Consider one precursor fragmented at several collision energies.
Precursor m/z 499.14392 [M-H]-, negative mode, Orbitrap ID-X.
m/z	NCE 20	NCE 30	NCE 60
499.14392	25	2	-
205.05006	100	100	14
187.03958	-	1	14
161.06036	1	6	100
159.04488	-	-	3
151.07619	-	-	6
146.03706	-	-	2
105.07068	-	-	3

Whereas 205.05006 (C11H9O4-) is the most intense fragment under gentle conditions, 161.06036 (C10H9O2-) prevails under harsh ones.
1. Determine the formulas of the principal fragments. 205.05006 C11H9O4-; 187.03958 C11H7O3-; 161.06036 C10H9O2-
2. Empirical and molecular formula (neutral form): C22H28O13
3. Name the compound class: Carbohydrates and carbohydrate conjugates
4. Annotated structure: o1ccc2cc(CCC(=O)O)c(OC3OC(COC4OCC(O)(CO)C4O)C(O)C(O)C3O)cc12
